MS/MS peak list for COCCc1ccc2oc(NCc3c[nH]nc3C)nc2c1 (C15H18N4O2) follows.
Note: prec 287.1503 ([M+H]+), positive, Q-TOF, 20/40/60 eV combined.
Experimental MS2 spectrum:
- major: 193.098
- moderate: 95.061 148.064 161.072 121.053
- minor: 147.056
Collision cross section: 171.0
